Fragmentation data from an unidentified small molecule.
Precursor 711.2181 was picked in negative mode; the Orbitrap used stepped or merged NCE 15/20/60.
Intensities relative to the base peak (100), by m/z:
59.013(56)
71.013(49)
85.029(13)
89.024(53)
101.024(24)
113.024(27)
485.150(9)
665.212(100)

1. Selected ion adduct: [M+HCOO]-
2. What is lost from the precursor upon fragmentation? CH2O2 (formic acid from the adduct) to 665.212
3. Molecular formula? C24H42O21
4. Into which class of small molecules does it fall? Organic oxygen compounds > Organooxygen compounds > Carbohydrates and carbohydrate conjugates
5. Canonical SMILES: OCC1OC(OC2(COC3(COC4(CO)OC(CO)C(O)C4O)OC(CO)C(O)C3O)OC(CO)C(O)C2O)C(O)C(O)C1O
6. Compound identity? Nystose
7. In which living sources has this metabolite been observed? Polygonatum sewerzowii, Arctium umbrosum, Taraxacum platycarpum, Taraxacum officinale and others
